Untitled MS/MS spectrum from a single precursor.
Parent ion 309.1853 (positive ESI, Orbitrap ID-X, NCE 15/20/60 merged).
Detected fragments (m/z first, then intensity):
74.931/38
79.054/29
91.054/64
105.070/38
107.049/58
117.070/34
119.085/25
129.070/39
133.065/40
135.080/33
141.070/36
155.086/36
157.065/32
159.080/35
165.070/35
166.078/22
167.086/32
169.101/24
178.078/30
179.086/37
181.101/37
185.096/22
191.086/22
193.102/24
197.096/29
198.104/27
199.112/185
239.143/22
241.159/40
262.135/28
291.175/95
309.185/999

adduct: [M+H]+
formula: C21H24O2
smiles: C(C)C12C=CC3=C4CCC(=O)C=C4CCC3C1CCC2(O)C#C
name: Gestrinone
